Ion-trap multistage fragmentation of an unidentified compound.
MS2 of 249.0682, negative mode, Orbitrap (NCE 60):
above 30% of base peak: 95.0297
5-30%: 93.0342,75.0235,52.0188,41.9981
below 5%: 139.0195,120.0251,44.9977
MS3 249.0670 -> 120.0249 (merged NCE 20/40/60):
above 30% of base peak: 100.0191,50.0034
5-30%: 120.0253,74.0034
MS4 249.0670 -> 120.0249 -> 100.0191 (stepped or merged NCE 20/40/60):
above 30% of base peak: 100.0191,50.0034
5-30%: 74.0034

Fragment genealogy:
C12H10FN2O3- -(C5H7NO3)-> C7H3FN- -(FH)-> C7H2N-
Question: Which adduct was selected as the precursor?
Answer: [M-H]-
Question: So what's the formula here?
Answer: C12H11FN2O3
Question: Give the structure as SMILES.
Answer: O=C(O)C1=NN(Cc2ccc(F)cc2)C(=O)CC1
